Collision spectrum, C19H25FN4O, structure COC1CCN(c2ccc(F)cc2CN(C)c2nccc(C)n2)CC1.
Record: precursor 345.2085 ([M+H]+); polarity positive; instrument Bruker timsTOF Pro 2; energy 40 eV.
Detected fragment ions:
strong (>30%): 164.0874 190.1033
medium (5-30%): 136.0561 149.0637
weak (<5%): 109.0453 124.0562 148.0564 175.0797 188.0874 222.1300
CCS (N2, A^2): 179.0
